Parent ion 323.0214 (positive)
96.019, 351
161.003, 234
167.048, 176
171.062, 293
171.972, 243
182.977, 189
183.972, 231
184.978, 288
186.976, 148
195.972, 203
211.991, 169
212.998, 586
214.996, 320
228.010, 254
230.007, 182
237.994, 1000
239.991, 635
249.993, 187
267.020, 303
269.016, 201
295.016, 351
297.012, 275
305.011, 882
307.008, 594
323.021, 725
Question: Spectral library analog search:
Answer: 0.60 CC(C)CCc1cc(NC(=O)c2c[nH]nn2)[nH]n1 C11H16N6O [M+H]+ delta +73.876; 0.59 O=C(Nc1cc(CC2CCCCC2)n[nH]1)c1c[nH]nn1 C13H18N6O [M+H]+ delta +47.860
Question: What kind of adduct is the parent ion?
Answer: [M+H]+
Question: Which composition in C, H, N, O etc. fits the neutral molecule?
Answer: C12H8Cl2N6O
Question: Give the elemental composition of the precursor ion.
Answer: C12H9Cl2N6O+
Question: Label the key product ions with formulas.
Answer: 305.011 C12H7Cl2N6+, 237.994 C10H6Cl2N3+, 228.010 C9H8Cl2N3+, 212.998 C9H7Cl2N2+, 195.972 C9H4Cl2N+, 161.003 C9H4ClN+, 96.019 C3H2N3O+
Question: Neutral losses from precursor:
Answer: H2O (water) to 305.011
Question: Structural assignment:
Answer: O=C(Nc1cc(-c2cc(Cl)cc(Cl)c2)[nH]n1)c1c[nH]nn1
Question: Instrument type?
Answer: Bruker timsTOF Pro 2
Question: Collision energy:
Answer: stepped 20/40/60 eV
Question: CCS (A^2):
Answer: 177.6
